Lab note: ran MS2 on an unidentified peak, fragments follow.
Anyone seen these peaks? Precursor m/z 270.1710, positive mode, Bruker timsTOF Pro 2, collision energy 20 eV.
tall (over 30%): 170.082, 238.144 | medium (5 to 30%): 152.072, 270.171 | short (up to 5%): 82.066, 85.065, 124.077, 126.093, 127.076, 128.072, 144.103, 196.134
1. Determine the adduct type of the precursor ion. [M+H]+
2. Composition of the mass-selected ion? C14H24NO4+
3. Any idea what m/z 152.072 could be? C8H10NO2+
4. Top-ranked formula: C14H23NO4
5. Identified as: 2-{1-[2-(1-methoxycyclobutyl)acetyl]piperidin-4-yl}acetic acid
6. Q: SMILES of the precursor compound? COC1(CC(=O)N2CCC(CC(=O)O)CC2)CCC1
